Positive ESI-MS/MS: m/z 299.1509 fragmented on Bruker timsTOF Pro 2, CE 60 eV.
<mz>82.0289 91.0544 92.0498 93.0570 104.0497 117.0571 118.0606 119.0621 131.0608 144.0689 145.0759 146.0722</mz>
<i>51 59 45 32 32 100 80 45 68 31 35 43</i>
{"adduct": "[M+H]+", "formula": "C16H18N4O2", "groups": "lactam, secondary amine, pyridine", "smiles": "O=C1CC(NCc2ccon2)C(c2cccnc2)N1C1CC1"}
